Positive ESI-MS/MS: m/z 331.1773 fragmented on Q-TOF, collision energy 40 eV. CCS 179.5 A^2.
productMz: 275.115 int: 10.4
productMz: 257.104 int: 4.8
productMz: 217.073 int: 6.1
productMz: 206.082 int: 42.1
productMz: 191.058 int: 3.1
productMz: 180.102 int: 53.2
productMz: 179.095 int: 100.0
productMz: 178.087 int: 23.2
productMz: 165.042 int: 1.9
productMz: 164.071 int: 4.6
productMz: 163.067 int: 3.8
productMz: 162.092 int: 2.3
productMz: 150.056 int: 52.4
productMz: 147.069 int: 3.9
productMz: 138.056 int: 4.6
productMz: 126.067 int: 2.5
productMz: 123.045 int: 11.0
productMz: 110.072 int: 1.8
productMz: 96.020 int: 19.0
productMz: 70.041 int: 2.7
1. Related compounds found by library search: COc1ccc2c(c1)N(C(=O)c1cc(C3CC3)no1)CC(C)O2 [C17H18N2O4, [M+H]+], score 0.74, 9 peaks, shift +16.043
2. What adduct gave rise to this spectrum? [M+H]+
3. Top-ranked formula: C17H22N4O3
4. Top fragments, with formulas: 275.115 C13H15N4O3+, 206.082 C11H12NO3+, 180.102 C10H14NO2+, 179.095 C8H11N4O+, 178.087 C10H12NO2+, 150.056 C8H8NO2+, 123.045 C7H7O2+, 96.020 C3H2N3O+
5. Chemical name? 4-(1-tert-butyl-1H-1,2,4-triazole-3-carbonyl)-6-methoxy-2-methyl-3,4-dihydro-2H-1,4-benzoxazine
6. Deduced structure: CC(C)(C)n1cnc(C(=O)N2CC(C)Oc3ccc(OC)cc32)n1
